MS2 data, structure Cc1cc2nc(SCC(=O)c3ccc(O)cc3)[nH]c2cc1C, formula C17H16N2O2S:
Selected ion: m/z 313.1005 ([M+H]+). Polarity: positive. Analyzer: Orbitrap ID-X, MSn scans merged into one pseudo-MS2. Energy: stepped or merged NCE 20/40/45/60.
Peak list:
mz_values = [104.049, 107.049, 120.081, 163.032, 177.048, 178.056, 191.064, 313.101];
intensity_values = [28, 29, 24, 77, 36, 100, 23, 39];
ann = ["", "C7H7O+", "", "C8H7N2S+", "C9H9N2S+", "C9H10N2S+", "C10H11N2S+", "C17H17N2O2S+"]
